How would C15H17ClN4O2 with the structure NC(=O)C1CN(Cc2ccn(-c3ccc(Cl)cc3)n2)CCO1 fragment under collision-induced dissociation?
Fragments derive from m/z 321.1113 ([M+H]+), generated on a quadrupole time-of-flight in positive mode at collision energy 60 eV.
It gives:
[74.0162, 59] = C6H2+
[75.0239, 187] = C6H3+
[101.0394, 79]
[102.0471, 148]
[111.0003, 992] = C6H4Cl+
[115.0425, 41]
[116.0508, 72]
[123.0002, 118]
[124.0082, 39]
[128.0502, 288] = C9H6N+
[129.0580, 999]
[138.0114, 311]
[139.0066, 53]
[150.0114, 551]
[151.0190, 629]
[155.0613, 743] = C10H7N2+
[156.0686, 793] = C10H8N2+
[162.0107, 65] = C9H5ClN+
[164.0269, 339]
[191.0380, 582] = C10H8ClN2+
CCS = 175.5
